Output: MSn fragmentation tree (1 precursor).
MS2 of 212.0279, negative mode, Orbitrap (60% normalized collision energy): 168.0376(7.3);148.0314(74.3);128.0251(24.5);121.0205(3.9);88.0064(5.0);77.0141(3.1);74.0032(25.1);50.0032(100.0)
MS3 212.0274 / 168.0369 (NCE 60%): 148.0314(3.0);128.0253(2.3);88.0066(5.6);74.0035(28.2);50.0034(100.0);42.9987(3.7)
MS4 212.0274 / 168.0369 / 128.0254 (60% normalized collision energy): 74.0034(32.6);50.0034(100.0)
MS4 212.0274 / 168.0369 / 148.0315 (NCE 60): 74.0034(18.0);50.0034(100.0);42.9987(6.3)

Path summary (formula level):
C8H4F2N3O2-, minus CO2 gives C7H4F2N3-, minus F2H2 gives C7H2N3-
C8H4F2N3O2-, minus CO2 gives C7H4F2N3-, minus FH gives C7H3FN3-
{"adduct": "[M-H]-", "formula": "C8H5F2N3O2", "smiles": "c1nccn2c(C(=O)O)c(C(F)F)nc12"}
